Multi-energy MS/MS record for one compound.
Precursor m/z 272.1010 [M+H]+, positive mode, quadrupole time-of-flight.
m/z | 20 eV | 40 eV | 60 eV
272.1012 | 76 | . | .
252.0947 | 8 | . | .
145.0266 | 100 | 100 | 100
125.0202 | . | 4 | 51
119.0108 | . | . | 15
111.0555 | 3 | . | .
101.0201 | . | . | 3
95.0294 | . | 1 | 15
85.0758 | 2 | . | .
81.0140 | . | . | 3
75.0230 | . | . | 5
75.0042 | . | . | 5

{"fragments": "145.0266 C7H4F3+, 125.0202 C7H3F2+, 95.0294 C6H4F+", "formula": "C12H12F3N3O", "smiles": "CC(C)c1nnc(NCc2cc(F)c(F)cc2F)o1"}
